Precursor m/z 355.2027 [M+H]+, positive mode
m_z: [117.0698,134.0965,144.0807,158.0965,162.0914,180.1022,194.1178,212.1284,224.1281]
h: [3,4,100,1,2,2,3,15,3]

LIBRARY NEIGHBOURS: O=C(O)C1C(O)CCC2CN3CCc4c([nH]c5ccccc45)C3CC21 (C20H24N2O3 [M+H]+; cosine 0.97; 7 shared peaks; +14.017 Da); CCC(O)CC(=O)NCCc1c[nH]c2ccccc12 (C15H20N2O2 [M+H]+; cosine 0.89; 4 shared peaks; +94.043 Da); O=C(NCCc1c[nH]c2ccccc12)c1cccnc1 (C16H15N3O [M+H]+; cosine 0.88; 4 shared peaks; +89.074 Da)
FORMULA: C21H26N2O3
CLASS: Yohimbine alkaloids
NP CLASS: Alkaloids > Tryptophan alkaloids > Yohimbine-like alkaloids
SMILES: COC(=O)C1C(O)CCC2CN3CCc4c([nH]c5ccccc45)C3CC21
REPORTED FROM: Catharanthus roseus, Rauvolfia serpentina, Uncaria callophylla, among others
INSTRUMENT: Orbitrap ID-X
COLLISION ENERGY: NCE 45%
